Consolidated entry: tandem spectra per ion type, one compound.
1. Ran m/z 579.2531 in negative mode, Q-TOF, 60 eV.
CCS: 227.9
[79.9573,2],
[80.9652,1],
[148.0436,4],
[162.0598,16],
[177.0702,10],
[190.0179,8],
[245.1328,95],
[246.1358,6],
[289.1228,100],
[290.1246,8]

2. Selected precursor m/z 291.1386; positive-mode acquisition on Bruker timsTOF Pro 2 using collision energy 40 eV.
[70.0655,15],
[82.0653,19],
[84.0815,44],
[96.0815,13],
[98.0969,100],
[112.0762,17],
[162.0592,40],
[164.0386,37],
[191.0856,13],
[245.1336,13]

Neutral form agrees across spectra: 290.1302 from 579.2531 as [2M-H]-, 290.1313 from 291.1386 as [M+H]+.
Formula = C12H22N2O4S
Fragments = from the [M+H]+ precursor, 164.0386 C5H10NO3S+, 162.0592 C6H12NO2S+, 98.0969 C6H12N+, 84.0815 C5H10N+, 82.0653 C5H8N+
Smiles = N1(S(=O)(=O)N2CCC(C(=O)O)CC2)CCCCCC1
